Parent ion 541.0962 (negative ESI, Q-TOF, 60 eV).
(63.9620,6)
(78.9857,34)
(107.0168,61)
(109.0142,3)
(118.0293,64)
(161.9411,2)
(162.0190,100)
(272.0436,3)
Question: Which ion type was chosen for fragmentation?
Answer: [2M-H]-
Question: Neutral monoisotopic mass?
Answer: 271.0514
Question: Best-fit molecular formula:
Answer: C11H13NO5S
Question: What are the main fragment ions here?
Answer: 162.0190 C8H4NO3-, 118.0293 C7H4NO-, 107.0168 C3H7O2S-, 78.9857 CH3O2S-, 63.9620 O2S-
Question: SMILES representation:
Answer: c1(C(=O)O)cccc(NC(=O)C(C)S(C)(=O)=O)c1
Question: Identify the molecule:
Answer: 3-(2-methanesulfonylpropanamido)benzoic acid
